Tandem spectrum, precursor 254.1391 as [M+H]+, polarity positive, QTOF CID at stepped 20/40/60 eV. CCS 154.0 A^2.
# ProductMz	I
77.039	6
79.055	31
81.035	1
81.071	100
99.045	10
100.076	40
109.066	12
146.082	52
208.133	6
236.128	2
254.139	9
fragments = 208.133 C12H18NO2+, 146.082 C6H12NO3+, 109.066 C7H9O+, 100.076 C5H10NO+, 99.045 C5H7O2+, 81.071 C6H9+, 79.055 C6H7+, 77.039 C6H5+
formula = C13H19NO4
rdbe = 5
groups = carboxylic acid, amide
smiles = O=C(NC1(C(=O)O)CCOCC1)C1CC=CCC1
